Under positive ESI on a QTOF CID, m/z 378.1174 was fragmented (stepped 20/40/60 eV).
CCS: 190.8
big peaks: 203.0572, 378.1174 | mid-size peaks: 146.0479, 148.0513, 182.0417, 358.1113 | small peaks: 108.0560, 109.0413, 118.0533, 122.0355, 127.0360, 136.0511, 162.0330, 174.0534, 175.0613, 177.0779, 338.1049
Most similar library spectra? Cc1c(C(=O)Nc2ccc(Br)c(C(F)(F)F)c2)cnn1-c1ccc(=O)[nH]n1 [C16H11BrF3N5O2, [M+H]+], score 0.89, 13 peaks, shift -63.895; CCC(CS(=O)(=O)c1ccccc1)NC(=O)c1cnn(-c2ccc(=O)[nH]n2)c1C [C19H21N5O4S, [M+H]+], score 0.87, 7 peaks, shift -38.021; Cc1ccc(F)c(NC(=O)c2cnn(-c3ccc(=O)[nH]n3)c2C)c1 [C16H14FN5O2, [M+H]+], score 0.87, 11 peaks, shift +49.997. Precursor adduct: [M+H]+. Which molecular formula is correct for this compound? C17H14F3N5O2. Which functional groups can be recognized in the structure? amide, benzene ring, pyrazole, trifluoromethyl. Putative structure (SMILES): Cc1ccc(NC(=O)c2cnn(-c3ccc(=O)[nH]n3)c2C)cc1C(F)(F)F.
